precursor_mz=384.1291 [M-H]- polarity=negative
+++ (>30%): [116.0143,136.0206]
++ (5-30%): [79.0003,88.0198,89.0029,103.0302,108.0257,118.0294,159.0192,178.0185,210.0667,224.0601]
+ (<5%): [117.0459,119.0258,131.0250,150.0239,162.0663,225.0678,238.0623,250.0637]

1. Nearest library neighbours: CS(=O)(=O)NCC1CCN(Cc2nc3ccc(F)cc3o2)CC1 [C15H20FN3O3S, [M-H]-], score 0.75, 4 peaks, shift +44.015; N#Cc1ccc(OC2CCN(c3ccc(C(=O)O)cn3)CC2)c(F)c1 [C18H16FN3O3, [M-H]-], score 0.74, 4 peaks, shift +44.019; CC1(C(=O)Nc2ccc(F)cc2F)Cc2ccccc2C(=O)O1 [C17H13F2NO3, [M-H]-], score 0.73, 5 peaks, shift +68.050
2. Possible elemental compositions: C16H18F3N5O3 (+0.5 ppm), C13H27N3O6S2 (+5.8 ppm), C18H25ClFN3OS (-7.0 ppm); 107 CHNOPSFCl formulas within 10 ppm
3. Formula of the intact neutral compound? C16H18F3N5O3
4. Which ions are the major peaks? 136.0206 C7H3FNO-, 118.0294 C7H4NO-, 116.0143 C7H2NO-, 103.0302 C6H3N2-, 89.0029 C6HO-, 88.0198 C6H2N-, 79.0003 C2HF2O-
5. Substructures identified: amide; methoxy; pyridine; trifluoromethyl
6. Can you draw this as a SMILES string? COCc1nc2n(n1)CC(NC(=O)c1cccnc1OCC(F)(F)F)CC2
7. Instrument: Bruker timsTOF Pro 2
8. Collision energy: 60 eV
9. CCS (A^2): 200.4
